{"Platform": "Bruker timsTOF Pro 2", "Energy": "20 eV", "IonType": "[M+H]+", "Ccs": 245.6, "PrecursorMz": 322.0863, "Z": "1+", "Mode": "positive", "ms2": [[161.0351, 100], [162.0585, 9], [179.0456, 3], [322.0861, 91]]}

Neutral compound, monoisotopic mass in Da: 321.0783. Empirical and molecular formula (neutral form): C14H15N3O4S. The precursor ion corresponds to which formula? C14H16N3O4S+. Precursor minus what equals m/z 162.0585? C8H4N2O2. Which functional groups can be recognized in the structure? amide; sulfone; pyrrolidine; furan; pyrazole. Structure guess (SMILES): O=C(c1cc(-c2ccco2)[nH]n1)N1CC2CCS(=O)(=O)C2C1. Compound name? (3aS,6aS)-5-[5-(furan-2-yl)-1H-pyrazole-3-carbonyl]-hexahydro-2H-1lambda6-thieno[2,3-c]pyrrole-1,1-dione.
